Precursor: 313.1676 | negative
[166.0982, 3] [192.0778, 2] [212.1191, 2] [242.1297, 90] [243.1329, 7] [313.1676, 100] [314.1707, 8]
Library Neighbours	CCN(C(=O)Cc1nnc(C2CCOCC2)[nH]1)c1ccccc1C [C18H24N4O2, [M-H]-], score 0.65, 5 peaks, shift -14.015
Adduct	[M-H]-
Candidate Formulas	C17H22N4O2 (+1.9 ppm), C15H27N2O3P (-3.4 ppm), C10H27N4O5P (+9.5 ppm), C12H20F2N8 (-9.6 ppm); 28 CHNOPSFCl formulas within 10 ppm
Formula	C17H22N4O2
Rdbe	9
Smiles	CCN(C(=O)Cc1nnc(C2CCOCC2)[nH]1)c1ccccc1
Instrument	Bruker timsTOF Pro 2
Collision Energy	20 eV
Ccs	179.1
